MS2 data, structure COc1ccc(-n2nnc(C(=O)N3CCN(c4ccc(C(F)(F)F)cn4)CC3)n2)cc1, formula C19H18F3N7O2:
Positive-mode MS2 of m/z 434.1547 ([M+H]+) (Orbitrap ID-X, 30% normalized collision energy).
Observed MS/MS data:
+++ (> 30 %): 122.060
++ (5–30 %): 123.067; 258.085; 285.154
+ (≤ 5 %): 215.078; 216.074; 284.151
